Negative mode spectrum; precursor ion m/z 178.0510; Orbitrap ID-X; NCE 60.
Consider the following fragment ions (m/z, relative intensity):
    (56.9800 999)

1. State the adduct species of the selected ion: [M-H]-
2. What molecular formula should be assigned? C9H9NO3
3. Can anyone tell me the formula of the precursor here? C9H8NO3-
